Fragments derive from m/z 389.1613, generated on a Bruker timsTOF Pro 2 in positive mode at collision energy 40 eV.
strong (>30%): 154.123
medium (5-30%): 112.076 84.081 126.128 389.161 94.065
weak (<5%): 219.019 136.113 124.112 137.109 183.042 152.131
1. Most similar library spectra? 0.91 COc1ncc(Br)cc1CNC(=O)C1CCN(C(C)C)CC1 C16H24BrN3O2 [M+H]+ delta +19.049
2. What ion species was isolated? [M+H]+
3. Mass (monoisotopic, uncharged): 388.1529
4. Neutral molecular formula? C19H24ClF3N2O
5. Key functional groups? amide, tertiary amine, benzene ring, piperidine, trifluoromethyl, aryl chloride
6. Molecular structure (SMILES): CC(C)N1CCC(C(=O)NC2(c3cc(C(F)(F)F)ccc3Cl)CC2)CC1
